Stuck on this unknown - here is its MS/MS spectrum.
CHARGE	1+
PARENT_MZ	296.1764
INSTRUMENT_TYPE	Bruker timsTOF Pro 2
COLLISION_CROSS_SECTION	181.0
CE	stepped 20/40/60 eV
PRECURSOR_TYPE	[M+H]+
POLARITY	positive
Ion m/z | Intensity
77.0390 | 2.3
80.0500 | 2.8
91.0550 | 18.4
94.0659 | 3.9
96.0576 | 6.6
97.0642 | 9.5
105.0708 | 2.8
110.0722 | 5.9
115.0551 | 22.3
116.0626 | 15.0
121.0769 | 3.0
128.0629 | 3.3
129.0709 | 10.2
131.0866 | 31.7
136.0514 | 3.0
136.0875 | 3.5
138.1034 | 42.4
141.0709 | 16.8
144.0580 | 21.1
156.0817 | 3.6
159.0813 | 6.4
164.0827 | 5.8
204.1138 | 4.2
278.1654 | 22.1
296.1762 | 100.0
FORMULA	C18H21N3O
SMILES	Cc1ccccc1C1CC1C(=O)Nc1[nH]nc(C2CC2)c1C
